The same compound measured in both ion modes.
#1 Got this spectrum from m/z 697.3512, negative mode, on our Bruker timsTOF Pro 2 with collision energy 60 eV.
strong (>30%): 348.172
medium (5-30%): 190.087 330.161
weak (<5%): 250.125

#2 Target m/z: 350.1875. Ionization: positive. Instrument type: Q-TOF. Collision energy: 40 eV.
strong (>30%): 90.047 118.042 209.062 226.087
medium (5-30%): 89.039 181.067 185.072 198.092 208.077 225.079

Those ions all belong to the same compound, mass 349.1792 from 697.3512 as [2M-H]-, 349.1802 from 350.1875 as [M+H]+.
Provide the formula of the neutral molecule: C21H23N3O2. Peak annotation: from the [M+H]+ precursor, 226.087 C14H12NO2+, 209.062 C14H9O2+, 198.092 C13H12NO+, 90.047 C7H6+, 89.039 C7H5+. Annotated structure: CC(C)(C)c1ccc(O)c(NC(=O)c2cccc(Cn3ccnc3)c2)c1.
